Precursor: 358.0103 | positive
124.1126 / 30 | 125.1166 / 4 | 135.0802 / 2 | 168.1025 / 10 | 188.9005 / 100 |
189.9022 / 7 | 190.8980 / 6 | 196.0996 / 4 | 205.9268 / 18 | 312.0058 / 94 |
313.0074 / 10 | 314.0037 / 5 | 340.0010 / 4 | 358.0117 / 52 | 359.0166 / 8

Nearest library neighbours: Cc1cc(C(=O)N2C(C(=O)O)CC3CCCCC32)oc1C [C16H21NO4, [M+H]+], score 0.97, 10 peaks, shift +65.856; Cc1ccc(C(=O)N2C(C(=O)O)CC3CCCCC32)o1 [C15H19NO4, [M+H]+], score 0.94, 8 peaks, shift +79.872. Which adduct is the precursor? [M+H]+. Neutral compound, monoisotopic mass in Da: 357.0034. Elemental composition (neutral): C14H16BrNO3S. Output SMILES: O=C(O)C1CC2CCCCC2N1C(=O)c1sccc1Br. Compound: 1-(3-bromothiophene-2-carbonyl)-octahydro-1H-indole-2-carboxylic acid. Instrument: Bruker timsTOF Pro 2. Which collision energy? 20 eV. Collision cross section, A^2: 165.7.
